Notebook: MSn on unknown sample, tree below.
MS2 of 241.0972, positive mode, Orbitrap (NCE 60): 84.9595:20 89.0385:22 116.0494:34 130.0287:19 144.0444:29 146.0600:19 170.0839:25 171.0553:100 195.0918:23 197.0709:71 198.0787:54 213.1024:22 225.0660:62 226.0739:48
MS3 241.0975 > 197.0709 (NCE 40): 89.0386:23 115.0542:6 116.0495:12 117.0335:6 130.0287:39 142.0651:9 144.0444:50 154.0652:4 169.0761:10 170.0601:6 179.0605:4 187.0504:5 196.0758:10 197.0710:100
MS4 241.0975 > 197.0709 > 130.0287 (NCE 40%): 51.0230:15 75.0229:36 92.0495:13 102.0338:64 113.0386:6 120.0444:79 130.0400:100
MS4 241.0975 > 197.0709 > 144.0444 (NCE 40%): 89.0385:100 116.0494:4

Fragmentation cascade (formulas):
C14H13N2O2+ -(C2H4O)-> C12H9N2O+ -(C3H3N)-> C9H6NO+
adduct	[M+H]+
formula	C14H12N2O2
smiles	C(C)(C)c1nc2c([nH]1)C(=O)C(=O)c1ccccc1-2
